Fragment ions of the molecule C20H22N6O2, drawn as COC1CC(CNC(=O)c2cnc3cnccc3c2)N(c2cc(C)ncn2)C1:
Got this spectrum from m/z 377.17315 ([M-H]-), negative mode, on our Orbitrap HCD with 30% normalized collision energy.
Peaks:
41.99802: 17 CNO-, 108.05623: 52 C5H6N3-, 129.04523: 59 C8H5N2-, 134.07175: 18 C7H8N3-, 172.05093: 67 C9H6N3O-, 185.05861: 49,
198.06642: 33 C11H8N3O-, 215.09280: 8 C11H11N4O-, 345.14627: 100 C19H17N6O-, 377.17163: 13 C20H21N6O2-
